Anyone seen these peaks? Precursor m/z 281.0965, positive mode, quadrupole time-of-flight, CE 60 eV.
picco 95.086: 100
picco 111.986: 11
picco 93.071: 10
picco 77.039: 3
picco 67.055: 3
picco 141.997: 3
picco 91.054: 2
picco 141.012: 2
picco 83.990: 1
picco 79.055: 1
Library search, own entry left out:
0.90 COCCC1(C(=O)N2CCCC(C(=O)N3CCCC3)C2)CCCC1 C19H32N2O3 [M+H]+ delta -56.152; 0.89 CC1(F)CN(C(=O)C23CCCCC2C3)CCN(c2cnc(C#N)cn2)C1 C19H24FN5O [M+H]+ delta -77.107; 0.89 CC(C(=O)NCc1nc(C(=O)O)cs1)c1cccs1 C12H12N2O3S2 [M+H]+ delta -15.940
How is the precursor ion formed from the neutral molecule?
[M+H]+
Predicted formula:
C13H16N2O3S
Parent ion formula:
C13H17N2O3S+
MS2 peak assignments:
111.986 C4H2NOS+; 95.086 C7H11+; 93.071 C7H9+; 77.039 C6H5+; 67.055 C5H7+
Which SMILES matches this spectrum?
O=C(O)c1csc(CNC(=O)C2CC3CCC2C3)n1
What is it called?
2-[({bicyclo[2.2.1]heptan-2-yl}formamido)methyl]-1,3-thiazole-4-carboxylic acid
